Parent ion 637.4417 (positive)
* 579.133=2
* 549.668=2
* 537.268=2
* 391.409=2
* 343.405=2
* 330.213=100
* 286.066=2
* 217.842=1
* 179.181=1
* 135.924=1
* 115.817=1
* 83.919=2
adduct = [2M+Na]+
neutral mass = 307.2260
formula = C17H29N3O2
precursor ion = C34H58N6NaO4+
groups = amide, methoxy, piperidine, pyrazole
smiles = CCc1nn(C)c(CC)c1CC(=O)N1CCCCC1COC
instrument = Bruker timsTOF Pro 2
collision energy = 60 eV
ccs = 246.1
